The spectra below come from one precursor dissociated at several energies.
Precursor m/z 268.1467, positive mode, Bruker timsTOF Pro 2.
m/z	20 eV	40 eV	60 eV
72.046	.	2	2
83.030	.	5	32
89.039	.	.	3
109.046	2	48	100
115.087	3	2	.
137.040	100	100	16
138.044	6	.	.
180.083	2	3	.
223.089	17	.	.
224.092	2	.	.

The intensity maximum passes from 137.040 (C8H6FO+) at low energy to 109.046 (C7H6F+) at high energy.
Adduct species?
[M+H]+
So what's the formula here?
C13H18FN3O2
Candidate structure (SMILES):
c1(C)cc(F)ccc1C(=O)NCCNC(=O)N(C)C
State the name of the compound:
N-{2-[(dimethylcarbamoyl)amino]ethyl}-4-fluoro-2-methylbenzamide
